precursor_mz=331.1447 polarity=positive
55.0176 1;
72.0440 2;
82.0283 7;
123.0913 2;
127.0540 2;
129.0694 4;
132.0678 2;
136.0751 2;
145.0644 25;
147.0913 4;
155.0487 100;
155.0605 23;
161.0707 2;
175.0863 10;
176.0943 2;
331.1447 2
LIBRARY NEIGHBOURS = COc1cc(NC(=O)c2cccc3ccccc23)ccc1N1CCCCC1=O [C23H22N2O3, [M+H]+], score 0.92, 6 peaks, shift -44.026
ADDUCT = [M+H]+
NEUTRAL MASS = 330.1368
FORMULA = C21H18N2O2
PRECURSOR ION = C21H19N2O2+
RDBE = 14
GROUPS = amide, lactam, benzene ring
SMILES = CN1C(=O)CCc2cc(NC(=O)c3cccc4ccccc34)ccc21
INSTRUMENT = Orbitrap ID-X
COLLISION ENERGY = 60% (normalized)
